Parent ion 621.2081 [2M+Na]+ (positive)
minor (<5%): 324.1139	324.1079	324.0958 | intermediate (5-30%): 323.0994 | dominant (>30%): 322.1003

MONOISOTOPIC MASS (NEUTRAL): 299.1092
Which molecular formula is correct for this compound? C16H17N3OS
Instrument: Bruker timsTOF Pro 2
Which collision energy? 40 eV
Collision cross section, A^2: 261.4
